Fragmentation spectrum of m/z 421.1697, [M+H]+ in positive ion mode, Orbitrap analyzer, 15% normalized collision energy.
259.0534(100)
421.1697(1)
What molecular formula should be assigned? C23H24N4O2S
Which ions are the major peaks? 259.0534 C13H11N2O2S+
Total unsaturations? 14
Best-matching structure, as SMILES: COc1ccccc1-c1ccc(SCC(=O)N2CCN(c3ccccc3)CC2)nn1
